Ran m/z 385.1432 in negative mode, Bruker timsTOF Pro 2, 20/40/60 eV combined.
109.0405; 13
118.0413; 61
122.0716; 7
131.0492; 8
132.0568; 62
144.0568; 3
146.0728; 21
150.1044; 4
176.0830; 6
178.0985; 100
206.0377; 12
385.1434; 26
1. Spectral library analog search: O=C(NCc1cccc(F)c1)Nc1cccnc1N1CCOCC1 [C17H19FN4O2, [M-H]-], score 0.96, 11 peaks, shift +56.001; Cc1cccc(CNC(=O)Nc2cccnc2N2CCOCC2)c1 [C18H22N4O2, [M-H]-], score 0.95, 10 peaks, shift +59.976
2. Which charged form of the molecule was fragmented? [M-H]-
3. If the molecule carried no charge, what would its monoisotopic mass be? 386.1510
4. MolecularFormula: C20H23ClN4O2
5. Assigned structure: O=C(Nc1cccnc1N1CCOCC1)NC(c1ccc(Cl)cc1)C1CC1
6. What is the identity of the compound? 3-[(4-chlorophenyl)(cyclopropyl)methyl]-1-[2-(morpholin-4-yl)pyridin-3-yl]urea
